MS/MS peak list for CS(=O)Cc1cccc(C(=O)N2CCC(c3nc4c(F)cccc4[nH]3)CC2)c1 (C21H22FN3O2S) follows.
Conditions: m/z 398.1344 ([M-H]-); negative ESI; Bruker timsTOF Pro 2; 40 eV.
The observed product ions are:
161.052|4(C9H6FN2-) 187.072|5 216.095|91(C12H11FN3-) 287.143|20 315.139|100 335.144|73(C20H18FN3O-)
